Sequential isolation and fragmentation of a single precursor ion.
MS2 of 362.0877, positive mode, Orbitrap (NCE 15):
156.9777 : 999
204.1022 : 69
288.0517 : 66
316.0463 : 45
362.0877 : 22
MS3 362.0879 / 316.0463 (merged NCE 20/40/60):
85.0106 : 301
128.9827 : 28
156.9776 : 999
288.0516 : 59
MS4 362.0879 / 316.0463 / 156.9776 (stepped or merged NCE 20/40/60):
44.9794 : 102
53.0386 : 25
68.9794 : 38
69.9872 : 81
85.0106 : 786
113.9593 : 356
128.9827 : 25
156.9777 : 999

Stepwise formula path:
C18H20NO3S2+, minus C2H6O gives C16H14NO2S2+, minus C10H9NO gives C6H5OS2+
adduct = [M+H]+
formula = C18H19NO3S2
smiles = CCOC(=O)C1Cc2ccccc2CN1C(=O)c1ccc(SC)s1
